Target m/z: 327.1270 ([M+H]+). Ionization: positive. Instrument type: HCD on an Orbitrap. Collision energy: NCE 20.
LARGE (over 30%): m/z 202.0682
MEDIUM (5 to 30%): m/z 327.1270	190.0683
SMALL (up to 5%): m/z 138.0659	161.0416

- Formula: C17H18N4OS
- Annotated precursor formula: C17H19N4OS+
- Structure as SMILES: Cc1ccccc1-c1nc(C)c(CNC(=O)Cn2cccn2)s1
